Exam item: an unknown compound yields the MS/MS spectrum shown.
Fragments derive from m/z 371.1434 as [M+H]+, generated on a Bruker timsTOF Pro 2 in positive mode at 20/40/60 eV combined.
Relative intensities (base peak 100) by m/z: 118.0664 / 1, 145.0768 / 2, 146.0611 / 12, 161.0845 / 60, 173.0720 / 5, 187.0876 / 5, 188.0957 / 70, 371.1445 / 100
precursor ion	C20H23N2O3S+
formula	C20H22N2O3S
rdbe	11
groups	aniline nitrogen; sulfonamide; benzene ring; pyridine
smiles	CCc1cc(=O)c2cc(NS(=O)(=O)c3cccc(C(C)C)c3)ccc2[nH]1
